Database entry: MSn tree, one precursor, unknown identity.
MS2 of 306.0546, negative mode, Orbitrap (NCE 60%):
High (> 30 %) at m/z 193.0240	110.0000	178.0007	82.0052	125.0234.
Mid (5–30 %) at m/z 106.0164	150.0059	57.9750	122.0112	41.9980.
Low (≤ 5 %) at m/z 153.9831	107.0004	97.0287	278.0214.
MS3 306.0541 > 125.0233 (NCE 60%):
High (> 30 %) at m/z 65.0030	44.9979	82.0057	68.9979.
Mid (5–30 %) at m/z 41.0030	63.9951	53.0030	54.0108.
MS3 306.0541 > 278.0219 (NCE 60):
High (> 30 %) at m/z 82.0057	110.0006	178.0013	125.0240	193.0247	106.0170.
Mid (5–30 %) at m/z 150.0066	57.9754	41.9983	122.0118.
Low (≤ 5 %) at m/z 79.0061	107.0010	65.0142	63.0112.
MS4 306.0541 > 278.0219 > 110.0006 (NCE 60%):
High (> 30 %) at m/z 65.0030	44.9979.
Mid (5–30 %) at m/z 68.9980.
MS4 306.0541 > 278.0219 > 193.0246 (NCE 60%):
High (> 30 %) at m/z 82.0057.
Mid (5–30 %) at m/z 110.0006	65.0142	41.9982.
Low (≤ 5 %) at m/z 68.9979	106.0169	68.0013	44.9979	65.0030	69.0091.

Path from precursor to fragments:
C13H12N3O4S- -(C2H4)-> C11H8N3O4S- -(C6H6N3OS)-> C5H2O3-
Which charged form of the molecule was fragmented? [M-H]-
What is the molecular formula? C13H13N3O4S
Q: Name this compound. N-(5-cyclobutyl-1,3,4-thiadiazol-2-yl)-5-methoxy-4-oxo-4H-pyran-2-carboxamide
Propose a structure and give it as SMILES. COc1coc(C(=O)Nc2nnc(C3CCC3)s2)cc1=O
